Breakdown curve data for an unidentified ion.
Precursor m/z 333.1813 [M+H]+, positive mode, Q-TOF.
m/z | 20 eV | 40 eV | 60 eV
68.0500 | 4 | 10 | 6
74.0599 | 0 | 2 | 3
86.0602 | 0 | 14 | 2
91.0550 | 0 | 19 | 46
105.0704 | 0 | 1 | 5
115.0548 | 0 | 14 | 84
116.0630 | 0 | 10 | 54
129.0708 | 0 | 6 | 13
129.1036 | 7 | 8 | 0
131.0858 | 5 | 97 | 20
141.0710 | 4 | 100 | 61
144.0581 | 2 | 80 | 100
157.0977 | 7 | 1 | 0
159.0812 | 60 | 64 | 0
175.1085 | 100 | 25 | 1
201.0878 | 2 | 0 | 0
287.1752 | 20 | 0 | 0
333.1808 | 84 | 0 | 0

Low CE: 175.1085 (C7H15N2O3+) most intense. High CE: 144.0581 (C10H8O+) most intense.
Fragments	287.1752 C17H23N2O2+, 175.1085 C7H15N2O3+, 159.0812 C11H11O+, 144.0581 C10H8O+, 141.0710 C11H9+, 131.0858 C10H11+, 129.0708 C10H9+, 116.0630 C9H8+
Formula	C18H24N2O4
Smiles	Cc1ccccc1C1CC1C(=O)N1CC(O)C(N(C)CC(=O)O)C1
